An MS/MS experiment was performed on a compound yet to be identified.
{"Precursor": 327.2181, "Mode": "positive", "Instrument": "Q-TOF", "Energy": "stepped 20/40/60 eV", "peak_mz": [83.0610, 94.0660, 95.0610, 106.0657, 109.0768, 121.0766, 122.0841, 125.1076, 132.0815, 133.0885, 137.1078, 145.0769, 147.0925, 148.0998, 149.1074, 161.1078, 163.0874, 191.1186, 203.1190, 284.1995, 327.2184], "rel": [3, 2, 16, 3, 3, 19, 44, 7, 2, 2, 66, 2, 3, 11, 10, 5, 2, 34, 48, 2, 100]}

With [M+H]+ as the ion type, we get M = 327.2181 - 1.0073 = 326.2108.
Exam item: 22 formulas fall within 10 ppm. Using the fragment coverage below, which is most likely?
C19H26N4O +0.5 ppm, 100%
C16H27FN4O2 -3.0 ppm, 82%
C17H31N2O2P -4.6 ppm, 82%
C12H23FN10 +5.2 ppm, 70%
C16H30N4OS -9.8 ppm, 82%
C19H26N4O is favoured by the fragmentation data (+0.5 ppm; RDBE 9).
MS2 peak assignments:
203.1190 C12H15N2O+, loss of C7H12N2
191.1186 C11H15N2O+, loss of C8H12N2
149.1074 C9H13N2+, loss of C10H14N2O
148.0998 C9H12N2+, loss of C10H15N2O
137.1078 C8H13N2+, loss of C11H14N2O
122.0841 C7H10N2+, loss of C12H17N2O
121.0766 C7H9N2+, loss of C12H18N2O
We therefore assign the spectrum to CC(=O)N1CCCc2cc(NCc3c[nH]nc3C(C)(C)C)ccc21, a compound of formula C19H26N4O.
